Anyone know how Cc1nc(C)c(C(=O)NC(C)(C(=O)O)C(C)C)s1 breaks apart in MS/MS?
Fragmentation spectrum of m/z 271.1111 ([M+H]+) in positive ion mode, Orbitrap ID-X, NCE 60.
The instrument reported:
- HIGH (30-100%): 44.9791	70.9946	73.0103	86.0961 [C5H12N+]	114.0369 [C5H8NS+]	140.0163 [C6H6NOS+]	157.0429 [C6H9N2OS+]
- MID (5-30%): 42.0337 [C2H4N+]	54.0336	58.9947	69.0695 [C5H9+]	110.0597 [C6H8NO+]	112.0212 [C5H6NS+]	113.0291 [C5H7NS+]
- LOW (0-5%): 65.0383 [C5H5+]	72.0026	98.9896	225.1060 [C11H17N2OS+]
